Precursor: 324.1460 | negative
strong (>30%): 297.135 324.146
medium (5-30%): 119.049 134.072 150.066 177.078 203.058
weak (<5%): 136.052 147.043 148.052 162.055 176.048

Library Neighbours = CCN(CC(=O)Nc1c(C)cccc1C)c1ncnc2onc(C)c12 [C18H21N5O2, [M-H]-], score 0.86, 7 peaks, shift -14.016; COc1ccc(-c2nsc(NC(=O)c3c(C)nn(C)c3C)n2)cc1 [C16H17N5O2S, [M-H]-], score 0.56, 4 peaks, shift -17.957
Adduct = [M-H]-
Neutral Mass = 325.1539
Candidate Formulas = C17H19N5O2 (-1.8 ppm), C14H28FNO2S2 (-3.9 ppm), C10H24FN7S2 (+4.3 ppm); 29 CHNOPSFCl formulas within 10 ppm
Formula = C17H19N5O2
Precursor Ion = C17H18N5O2-
Fragments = 203.058 C9H7N4O2-; 177.078 C8H9N4O-; 119.049 C8H7O-
Groups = amide; benzene ring; pyrimidine
Smiles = c1(C)cccc(NC(=O)CN(C)c2ncnc3onc(C)c23)c1C
Instrument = Bruker timsTOF Pro 2
Collision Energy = 20 eV
Ccs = 190.6
